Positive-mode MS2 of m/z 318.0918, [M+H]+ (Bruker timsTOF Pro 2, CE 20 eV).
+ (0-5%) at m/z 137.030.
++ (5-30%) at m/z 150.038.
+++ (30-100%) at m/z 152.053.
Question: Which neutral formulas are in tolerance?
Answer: C15H15N3O3S (+3.5 ppm), C7H11F4N7O3 (-4.5 ppm), C18H11F4N (+5.6 ppm), C11H19F3NO2PS (+6.0 ppm), C16H16NO4P (+8.9 ppm); 60 CHNOPSFCl formulas within 10 ppm
Question: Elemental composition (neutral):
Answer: C15H15N3O3S
Question: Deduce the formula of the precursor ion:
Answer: C15H16N3O3S+
Question: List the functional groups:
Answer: carboxylic acid, amide, pyridine, thiazole
Question: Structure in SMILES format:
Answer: Cc1cnc(C(NC(=O)c2cccc(C(=O)O)n2)C2CC2)s1
